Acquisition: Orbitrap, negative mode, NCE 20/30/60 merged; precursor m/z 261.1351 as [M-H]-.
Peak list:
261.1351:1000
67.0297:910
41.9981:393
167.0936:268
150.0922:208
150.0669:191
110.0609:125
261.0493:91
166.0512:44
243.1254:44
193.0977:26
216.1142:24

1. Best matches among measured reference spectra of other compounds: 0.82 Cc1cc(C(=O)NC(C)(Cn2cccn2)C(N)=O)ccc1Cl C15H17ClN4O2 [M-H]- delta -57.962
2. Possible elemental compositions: C13H26OS2 (-0.5 ppm), C13H18N4O2 (-2.3 ppm), C8H18F4N4O (+2.7 ppm); 5 CHNOPSFCl formulas within 5 ppm
3. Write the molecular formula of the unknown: C13H18N4O2
4. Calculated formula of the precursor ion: C13H17N4O2-
5. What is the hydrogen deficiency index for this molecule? 7
6. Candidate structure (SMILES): O=C(NC(C)(Cn1cccn1)C(N)=O)C1CC=CC1
